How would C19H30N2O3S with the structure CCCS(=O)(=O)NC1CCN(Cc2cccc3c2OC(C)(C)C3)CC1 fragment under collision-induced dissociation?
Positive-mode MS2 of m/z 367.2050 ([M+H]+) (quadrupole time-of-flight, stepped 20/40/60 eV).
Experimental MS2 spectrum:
| m/z | rel. int. | ion |
|---|---|---|
| 91.055 | 110 | C7H7+ |
| 105.070 | 33 | C8H9+ |
| 119.050 | 262 | C8H7O+ |
| 161.097 | 999 | C11H13O+ |
| 367.206 | 348 | C19H31N2O3S+ |
Collision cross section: 190.6
